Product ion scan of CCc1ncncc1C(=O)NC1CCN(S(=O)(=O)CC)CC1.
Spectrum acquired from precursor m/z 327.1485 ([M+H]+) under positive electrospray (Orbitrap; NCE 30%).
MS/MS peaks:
84.0807:49[C5H10N+] 122.0270:36[C3H8NO2S+] 135.0553:999[C7H7N2O+] 176.0742:94[C7H14NO2S+] 193.1006:102[C7H17N2O2S+] 327.1489:75[C14H23N4O3S+]
